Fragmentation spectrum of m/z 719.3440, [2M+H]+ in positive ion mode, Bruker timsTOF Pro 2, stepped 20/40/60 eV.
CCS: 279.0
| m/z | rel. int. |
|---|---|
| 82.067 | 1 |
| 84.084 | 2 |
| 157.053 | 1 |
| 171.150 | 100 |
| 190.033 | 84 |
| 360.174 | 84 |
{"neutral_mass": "359.1667", "formula": "C19H25N3O2S", "fragments": "360.174 C19H26N3O2S+, 190.033 C10H8NOS+, 171.150 C9H19N2O+", "rdbe": "9", "smiles": "Cc1ccc(-c2c[nH]cc2C(=O)N2CCC(NC(=O)C(C)C)CC2)s1", "name": "2-methyl-N-{1-[4-(5-methylthiophen-2-yl)-1H-pyrrole-3-carbonyl]piperidin-4-yl}propanamide"}
